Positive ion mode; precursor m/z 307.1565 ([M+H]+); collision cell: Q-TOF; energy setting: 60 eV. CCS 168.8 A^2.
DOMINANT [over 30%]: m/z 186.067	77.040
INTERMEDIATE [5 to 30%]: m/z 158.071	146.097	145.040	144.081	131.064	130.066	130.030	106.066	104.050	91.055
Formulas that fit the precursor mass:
C8H19FN10S (-2.2 ppm), C10H22F4N4S (-3.0 ppm), C18H18N4O (+3.8 ppm), C15H22N4OS (-7.2 ppm); 27 CHNOPSFCl formulas within 10 ppm
Formula:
C18H18N4O
Note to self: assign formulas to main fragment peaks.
186.067 C10H8N3O+, 106.066 C7H8N+, 77.040 C6H5+
Signature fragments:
77.040 = phenyl
Molecular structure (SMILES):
O=c1[nH]c(NC2CCN(c3ccccc3)C2)nc2ccccc12
